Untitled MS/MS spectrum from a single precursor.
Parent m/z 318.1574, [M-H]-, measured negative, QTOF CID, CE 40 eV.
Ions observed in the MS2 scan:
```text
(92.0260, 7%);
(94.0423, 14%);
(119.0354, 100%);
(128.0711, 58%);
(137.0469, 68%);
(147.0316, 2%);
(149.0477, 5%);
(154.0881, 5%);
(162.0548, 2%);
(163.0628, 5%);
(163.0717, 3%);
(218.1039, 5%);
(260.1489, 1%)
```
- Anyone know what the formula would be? C15H21N5O3
- What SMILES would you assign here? Nc1nccnc1C(=O)NC1CC(N(CC(=O)O)CC2CC2)C1
